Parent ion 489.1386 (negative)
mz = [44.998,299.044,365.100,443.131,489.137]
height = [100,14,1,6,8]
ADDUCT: [M+HCOO]-
NEUTRAL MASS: 444.1407
CANDIDATE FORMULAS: C24H25FO5S (-0.6 ppm), C23H23F2N2O3P (-2.3 ppm), C16H25Cl2F3N6O (-3.4 ppm); 135 CHNOPSFCl formulas within 5 ppm
FORMULA: C24H25FO5S
NEUTRAL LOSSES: CH2O2 (formic acid from the adduct) to 443.131
CLASS: Organooxygen compounds / Carbohydrates and carbohydrate conjugates
SMILES: Cc1ccc(C2OC(CO)C(O)C(O)C2O)cc1Cc1ccc(-c2ccc(F)cc2)s1
NAME: Canagliflozin
INSTRUMENT: Orbitrap ID-X
COLLISION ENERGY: NCE 15%
